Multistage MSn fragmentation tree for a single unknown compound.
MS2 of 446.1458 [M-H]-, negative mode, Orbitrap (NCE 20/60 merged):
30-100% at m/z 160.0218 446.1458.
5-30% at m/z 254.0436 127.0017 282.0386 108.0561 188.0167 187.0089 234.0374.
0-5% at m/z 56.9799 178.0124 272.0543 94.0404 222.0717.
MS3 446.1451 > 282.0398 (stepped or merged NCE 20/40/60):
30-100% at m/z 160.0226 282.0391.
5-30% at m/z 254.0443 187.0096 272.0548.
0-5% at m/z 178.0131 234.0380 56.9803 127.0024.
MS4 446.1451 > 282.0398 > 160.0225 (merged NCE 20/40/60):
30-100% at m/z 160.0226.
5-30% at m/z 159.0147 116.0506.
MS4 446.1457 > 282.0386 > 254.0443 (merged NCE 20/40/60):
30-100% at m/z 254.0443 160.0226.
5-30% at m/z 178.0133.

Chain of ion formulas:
C24H21FN5OS- -(C8H12N4)-> C16H9FNOS- -(C7H3FO)-> C9H6NS-
Formula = C24H22FN5OS
Smiles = O=C(Cc1c(Sc2cccc(F)c2)[nH]c2ccccc12)N1CCN(c2ncccn2)CC1
Name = 2-{2-[(3-FLUOROPHENYL)SULFANYL]-1H-INDOL-3-YL}-1-[4-(PYRIMIDIN-2-YL)PIPERAZIN-1-YL]ETHAN-1-ONE
